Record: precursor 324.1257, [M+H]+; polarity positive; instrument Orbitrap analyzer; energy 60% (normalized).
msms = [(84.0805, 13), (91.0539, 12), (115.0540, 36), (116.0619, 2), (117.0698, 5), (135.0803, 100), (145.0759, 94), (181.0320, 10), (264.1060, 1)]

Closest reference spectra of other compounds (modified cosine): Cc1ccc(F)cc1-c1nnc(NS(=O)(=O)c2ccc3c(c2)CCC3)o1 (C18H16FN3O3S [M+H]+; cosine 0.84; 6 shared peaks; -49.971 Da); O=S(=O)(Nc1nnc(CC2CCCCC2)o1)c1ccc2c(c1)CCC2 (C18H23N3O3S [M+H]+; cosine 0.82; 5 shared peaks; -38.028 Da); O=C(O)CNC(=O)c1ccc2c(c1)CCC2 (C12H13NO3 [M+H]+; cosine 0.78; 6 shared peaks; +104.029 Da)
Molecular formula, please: C16H21NO4S
What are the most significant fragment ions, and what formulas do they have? 115.0540 C9H7+; 91.0539 C7H7+; 84.0805 C5H10N+
Degree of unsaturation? 7
Substructures: carboxylic acid, sulfonamide, benzene ring, piperidine
Resolved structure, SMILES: O=C(O)CC1CCCCN1S(=O)(=O)c1ccc2c(c1)CCC2
